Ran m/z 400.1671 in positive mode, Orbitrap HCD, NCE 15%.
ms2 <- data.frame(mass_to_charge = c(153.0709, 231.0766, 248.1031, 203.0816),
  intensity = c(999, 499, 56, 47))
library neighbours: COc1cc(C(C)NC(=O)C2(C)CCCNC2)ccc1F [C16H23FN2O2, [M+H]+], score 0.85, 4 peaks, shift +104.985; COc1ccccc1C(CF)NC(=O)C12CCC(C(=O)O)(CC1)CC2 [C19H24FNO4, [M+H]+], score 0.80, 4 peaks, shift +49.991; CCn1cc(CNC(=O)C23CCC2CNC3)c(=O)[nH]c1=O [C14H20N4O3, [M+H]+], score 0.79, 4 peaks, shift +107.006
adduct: [M+H]+
neutral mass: 399.1594
formula: C21H22FN3O4
precursor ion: C21H23FN3O4+
rdbe: 12
smiles: CCn1c(=O)c2ccccc2n(CC(=O)NC(C)c2cc(F)ccc2OC)c1=O
